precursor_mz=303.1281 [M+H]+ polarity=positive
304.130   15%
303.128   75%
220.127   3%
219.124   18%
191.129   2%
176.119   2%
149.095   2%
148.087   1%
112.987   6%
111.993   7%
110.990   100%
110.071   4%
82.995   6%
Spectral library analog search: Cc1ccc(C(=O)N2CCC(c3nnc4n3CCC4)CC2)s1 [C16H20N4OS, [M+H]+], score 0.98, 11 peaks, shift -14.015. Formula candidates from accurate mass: C10H22O10 (-1.6 ppm), C15H18N4OS (+2.3 ppm), C12H16F6N2 (-3.1 ppm), C14H22O5S (+6.7 ppm); 40 CHNOPSFCl formulas within 10 ppm. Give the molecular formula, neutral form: C15H18N4OS. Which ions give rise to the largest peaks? 219.124 C11H15N4O+; 110.990 C5H3OS+; 110.071 C5H8N3+; 82.995 C4H3S+. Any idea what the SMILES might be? O=C(c1cccs1)N1CCC(c2nnc3n2CCC3)CC1. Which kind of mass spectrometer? Bruker timsTOF Pro 2. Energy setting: 20/40/60 eV combined. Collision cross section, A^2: 167.8.
